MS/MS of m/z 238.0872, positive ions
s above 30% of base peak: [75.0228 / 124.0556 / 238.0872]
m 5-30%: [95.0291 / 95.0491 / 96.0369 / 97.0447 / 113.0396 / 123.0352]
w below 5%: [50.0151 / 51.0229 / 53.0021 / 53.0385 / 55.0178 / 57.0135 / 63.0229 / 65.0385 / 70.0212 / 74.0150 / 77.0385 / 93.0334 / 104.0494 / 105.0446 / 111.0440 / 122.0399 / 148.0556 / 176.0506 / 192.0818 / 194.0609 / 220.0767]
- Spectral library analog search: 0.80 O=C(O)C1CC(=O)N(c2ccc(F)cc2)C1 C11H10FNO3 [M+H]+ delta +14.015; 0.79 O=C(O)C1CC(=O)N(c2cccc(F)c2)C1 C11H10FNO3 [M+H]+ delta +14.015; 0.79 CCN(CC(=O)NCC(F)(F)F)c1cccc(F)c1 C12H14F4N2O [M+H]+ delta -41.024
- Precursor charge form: [M+H]+
- Neutral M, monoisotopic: 237.0801
- what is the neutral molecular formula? C12H12FNO3
- Does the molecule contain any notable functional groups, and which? carboxylic acid, lactam, benzene ring, aryl fluoride
- 2D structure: O=C(O)C1CCC(=O)N(c2cccc(F)c2)C1
- MS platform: Orbitrap ID-X, MSn scans merged into one pseudo-MS2
- Which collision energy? stepped or merged NCE 20/30/40/60
